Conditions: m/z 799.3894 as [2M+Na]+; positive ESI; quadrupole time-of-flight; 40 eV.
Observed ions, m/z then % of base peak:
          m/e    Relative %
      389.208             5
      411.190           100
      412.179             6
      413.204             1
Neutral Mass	388.1998
Formula	C21H28N2O5
